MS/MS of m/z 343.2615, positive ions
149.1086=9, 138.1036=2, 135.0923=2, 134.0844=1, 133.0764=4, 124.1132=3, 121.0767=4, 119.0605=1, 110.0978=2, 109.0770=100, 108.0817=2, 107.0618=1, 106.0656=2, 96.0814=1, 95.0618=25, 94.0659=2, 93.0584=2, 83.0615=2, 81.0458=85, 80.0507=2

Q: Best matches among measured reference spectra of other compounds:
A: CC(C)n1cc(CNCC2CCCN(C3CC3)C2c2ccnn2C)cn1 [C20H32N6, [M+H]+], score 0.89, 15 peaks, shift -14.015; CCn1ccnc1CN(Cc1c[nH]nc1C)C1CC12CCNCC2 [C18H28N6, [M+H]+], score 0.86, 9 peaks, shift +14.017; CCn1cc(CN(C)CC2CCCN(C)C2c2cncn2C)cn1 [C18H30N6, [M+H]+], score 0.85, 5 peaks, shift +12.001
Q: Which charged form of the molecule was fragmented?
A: [M+H]+
Q: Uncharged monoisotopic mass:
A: 342.2532
Q: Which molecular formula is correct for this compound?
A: C19H30N6
Q: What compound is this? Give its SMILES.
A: CCn1cc(CNCC2CCCN(C3CC3)C2c2ccnn2C)cn1
Q: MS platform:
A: Bruker timsTOF Pro 2
Q: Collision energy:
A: 60 eV
Q: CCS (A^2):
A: 184.5
